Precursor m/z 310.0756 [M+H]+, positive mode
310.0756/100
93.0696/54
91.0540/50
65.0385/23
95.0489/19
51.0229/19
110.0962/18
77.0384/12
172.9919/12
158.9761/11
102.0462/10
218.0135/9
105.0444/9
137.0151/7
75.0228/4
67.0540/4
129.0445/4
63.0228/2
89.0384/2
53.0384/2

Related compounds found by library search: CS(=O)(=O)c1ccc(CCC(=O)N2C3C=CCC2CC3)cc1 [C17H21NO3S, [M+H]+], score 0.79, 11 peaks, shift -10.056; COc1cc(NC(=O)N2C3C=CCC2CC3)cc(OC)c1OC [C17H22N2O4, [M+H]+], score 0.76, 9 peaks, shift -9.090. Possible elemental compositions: C7H13ClFN9S (-1.3 ppm), C16H17Cl2NO (-1.3 ppm), C13H13FN3O3P (+1.5 ppm); 28 CHNOPSFCl formulas within 5 ppm. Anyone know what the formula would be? C16H17Cl2NO. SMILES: c1(Cl)cc(Cl)ccc1CCC(=O)N1C2C=CCC1CC2. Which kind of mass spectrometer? Orbitrap ID-X, MSn scans merged into one pseudo-MS2. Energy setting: NCE 20/40/45/60 merged.
